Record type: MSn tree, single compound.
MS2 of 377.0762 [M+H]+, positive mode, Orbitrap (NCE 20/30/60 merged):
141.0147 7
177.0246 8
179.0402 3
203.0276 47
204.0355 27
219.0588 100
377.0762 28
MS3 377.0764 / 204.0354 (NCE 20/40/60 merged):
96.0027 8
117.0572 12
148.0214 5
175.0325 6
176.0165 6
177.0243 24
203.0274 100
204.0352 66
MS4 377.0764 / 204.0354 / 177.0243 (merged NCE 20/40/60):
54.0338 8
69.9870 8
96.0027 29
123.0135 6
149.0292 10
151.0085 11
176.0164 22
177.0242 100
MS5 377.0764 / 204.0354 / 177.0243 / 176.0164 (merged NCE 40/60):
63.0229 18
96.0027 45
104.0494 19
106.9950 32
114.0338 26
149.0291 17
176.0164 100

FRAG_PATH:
C18H15F2N2O3S+, minus C8H7F2O2 gives C10H8N2OS+, minus CHN gives C9H7NOS+, minus H gives C9H6NOS+
{"formula": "C18H14F2N2O3S", "smiles": "COc1cccc2sc(N3CC(OC(=O)c4c(F)cccc4F)C3)nc12"}
